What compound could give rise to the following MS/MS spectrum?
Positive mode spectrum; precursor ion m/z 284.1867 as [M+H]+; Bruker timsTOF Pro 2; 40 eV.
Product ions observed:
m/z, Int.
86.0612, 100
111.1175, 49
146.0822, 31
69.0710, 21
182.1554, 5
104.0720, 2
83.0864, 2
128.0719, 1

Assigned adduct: [M+H]+. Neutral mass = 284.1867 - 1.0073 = 283.1794 Da.
Formula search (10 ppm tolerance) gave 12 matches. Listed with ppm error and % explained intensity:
C15H25NO4 +3.8 ppm, 100%
C9H26N5O3P +7.4 ppm, 99%
C8H22FN7O3 +9.2 ppm, 97%
The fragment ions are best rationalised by C15H25NO4 (delta +3.8 ppm, RDBE 4).
Assigned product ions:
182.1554 C11H20NO+, loss of C4H6O3
146.0822 C6H12NO3+, loss of C9H14O
111.1175 C8H15+, loss of C7H11NO4
86.0612 C4H8NO+, loss of C11H18O3
69.0710 C5H9+, loss of C10H17NO4
Substructure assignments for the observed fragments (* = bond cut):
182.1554 *CCN(*)C(=O)C1CCC(CC)CC1
146.0822 *N1CCOCC1CC(=O)O
111.1175 *C1CCC(CC)CC1
86.0612 *C1COCCN1*
Correct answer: CCC1CCC(C(=O)N2CCOCC2CC(=O)O)CC1 with formula C15H25NO4
